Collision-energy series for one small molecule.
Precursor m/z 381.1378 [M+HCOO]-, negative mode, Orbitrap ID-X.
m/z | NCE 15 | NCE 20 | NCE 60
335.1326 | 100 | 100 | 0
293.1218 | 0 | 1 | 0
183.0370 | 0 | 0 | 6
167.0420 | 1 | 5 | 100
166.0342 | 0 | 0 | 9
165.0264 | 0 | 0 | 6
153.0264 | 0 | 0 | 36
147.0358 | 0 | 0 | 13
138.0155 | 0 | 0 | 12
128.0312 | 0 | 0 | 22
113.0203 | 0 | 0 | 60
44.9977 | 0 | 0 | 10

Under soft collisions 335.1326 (C16H17F2N4O2-) leads; under hard collisions 167.0420 (C8H5F2N2-) leads.
1. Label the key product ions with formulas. 335.1326 C16H17F2N4O2-, 167.0420 C8H5F2N2-, 153.0264 C7H3F2N2-, 147.0358 C8H4FN2-, 138.0155 C7H2F2N-
2. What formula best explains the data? C16H18F2N4O2
3. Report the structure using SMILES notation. CC(=O)N1CCC(NC(=O)Cn2cnc3cc(F)c(F)cc32)CC1
